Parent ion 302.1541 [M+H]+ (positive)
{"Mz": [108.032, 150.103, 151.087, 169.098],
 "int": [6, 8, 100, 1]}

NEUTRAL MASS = 301.1460
CANDIDATE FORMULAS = C13H23N3O3S (+2.7 ppm), C16H19F4N (+4.9 ppm), C9H23N3O8 (-5.6 ppm), C14H16FN7 (+5.7 ppm), C14H24NO4P (+8.4 ppm); 26 CHNOPSFCl formulas within 10 ppm
FORMULA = C13H23N3O3S
GROUPS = amide, sulfone, pyrazole
SMILES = CCS(=O)(=O)CC(C)NC(=O)c1cc(CC(C)C)n[nH]1
INSTRUMENT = Bruker timsTOF Pro 2
COLLISION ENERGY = 40 eV
CCS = 172.2
